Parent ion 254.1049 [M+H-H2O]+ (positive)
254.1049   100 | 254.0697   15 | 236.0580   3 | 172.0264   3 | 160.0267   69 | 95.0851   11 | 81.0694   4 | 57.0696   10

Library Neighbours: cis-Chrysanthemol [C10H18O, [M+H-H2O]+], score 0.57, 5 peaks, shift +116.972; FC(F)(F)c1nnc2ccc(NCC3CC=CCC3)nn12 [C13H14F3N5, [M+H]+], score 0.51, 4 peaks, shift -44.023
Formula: C12H18ClN3O2
Fragments: 160.0267 C5H7ClN3O+; 95.0851 C7H11+; 81.0694 C6H9+; 57.0696 C4H9+
Smiles: COc1ncc(Cl)c(NCC2(O)CCCCC2)n1
Instrument: Orbitrap ID-X
Collision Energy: NCE 20
